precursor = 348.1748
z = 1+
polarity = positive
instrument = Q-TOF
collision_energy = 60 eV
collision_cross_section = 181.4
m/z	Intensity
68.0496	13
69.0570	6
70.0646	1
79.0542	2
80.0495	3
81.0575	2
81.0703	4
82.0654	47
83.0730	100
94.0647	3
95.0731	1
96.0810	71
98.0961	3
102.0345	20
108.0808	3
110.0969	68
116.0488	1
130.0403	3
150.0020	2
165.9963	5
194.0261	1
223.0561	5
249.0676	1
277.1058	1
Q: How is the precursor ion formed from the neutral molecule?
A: [M+H]+
Q: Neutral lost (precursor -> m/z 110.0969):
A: C11H14N2O2S
Q: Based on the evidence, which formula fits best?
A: C18H25N3O2S
Q: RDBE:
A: 8
Q: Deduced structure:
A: N#Cc1ccc(S(=O)(=O)CCN2CCCC(N3CCCC3)C2)cc1
